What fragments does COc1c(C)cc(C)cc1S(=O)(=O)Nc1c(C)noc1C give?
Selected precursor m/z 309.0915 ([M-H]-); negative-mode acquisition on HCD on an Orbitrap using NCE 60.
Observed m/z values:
# major [above 30% of base peak]
120.0576 / 63.9620
# moderate [5-30%]
199.0429 / 135.0811 / 135.0447
# minor [below 5%]
136.0523 / 107.0498
